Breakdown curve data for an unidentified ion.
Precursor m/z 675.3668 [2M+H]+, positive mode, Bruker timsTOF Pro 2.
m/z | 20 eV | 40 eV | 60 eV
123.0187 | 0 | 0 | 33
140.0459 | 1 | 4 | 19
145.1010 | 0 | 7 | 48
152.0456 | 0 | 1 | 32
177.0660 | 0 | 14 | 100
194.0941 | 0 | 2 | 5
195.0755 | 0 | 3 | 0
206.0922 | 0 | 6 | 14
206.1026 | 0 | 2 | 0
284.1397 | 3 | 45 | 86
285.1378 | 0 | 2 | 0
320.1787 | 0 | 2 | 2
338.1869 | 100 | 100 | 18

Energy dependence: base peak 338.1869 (C20H24N3O2+) at low CE -> 177.0660 (C9H9N2O2+) at high CE.
Determine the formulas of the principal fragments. 338.1869 C20H24N3O2+, 284.1397 C16H18N3O2+, 206.0922 C10H12N3O2+, 177.0660 C9H9N2O2+, 152.0456 C6H6N3O2+, 145.1010 C11H13+, 123.0187 C5H3N2O2+
MolecularFormula: C20H23N3O2
Identify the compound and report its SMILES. O=C(c1cnc(OCC2CC2)cn1)N1CCCC1Cc1ccccc1
Record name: 2-(2-benzylpyrrolidine-1-carbonyl)-5-(cyclopropylmethoxy)pyrazine
